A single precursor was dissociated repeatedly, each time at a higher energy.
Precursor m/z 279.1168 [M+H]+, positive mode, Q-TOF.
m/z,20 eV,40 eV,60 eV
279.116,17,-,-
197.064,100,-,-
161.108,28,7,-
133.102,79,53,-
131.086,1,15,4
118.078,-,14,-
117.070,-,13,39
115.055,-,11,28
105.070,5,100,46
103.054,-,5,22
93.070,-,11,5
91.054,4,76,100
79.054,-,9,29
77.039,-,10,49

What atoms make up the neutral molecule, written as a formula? C14H18N2O2S. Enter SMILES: CC(C)(C)c1ccc(S(=O)(=O)n2ccc(C)n2)cc1.
